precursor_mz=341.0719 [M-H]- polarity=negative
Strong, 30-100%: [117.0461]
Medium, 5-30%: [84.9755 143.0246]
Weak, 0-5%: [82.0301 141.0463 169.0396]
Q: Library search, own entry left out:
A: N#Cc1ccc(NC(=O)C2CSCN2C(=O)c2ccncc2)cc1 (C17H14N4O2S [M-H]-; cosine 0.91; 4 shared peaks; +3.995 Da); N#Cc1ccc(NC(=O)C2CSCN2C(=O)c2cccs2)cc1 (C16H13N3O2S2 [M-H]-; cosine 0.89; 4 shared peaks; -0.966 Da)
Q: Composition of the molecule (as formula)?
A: C16H14N4O3S
Q: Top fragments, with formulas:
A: 117.0461 C7H5N2-; 84.9755 C3HOS-
Q: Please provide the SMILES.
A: Cc1cc(C(=O)N2CSCC2C(=O)Nc2ccc(C#N)cc2)on1
Q: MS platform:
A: Bruker timsTOF Pro 2
Q: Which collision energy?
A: 60 eV
Q: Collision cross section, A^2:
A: 178.7
